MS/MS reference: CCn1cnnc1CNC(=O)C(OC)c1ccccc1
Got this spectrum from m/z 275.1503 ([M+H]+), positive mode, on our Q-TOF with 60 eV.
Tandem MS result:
strong (>30%): 91.0546
medium (5-30%): 70.0408 77.0393 82.0403 105.0339 110.0719 117.0583 118.0656 121.0654
weak (<5%): 83.0485 84.0558 116.0501
Ion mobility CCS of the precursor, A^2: 229.9
